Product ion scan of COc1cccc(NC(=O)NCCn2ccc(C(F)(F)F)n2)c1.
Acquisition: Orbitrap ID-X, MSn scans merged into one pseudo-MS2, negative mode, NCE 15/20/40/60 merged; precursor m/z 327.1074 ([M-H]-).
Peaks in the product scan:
peak_mz	Rel. Int.
41.998	5
65.014	3
66.999	3
87.005	17
107.037	45
122.060	14
135.017	100
204.038	39
327.106	4
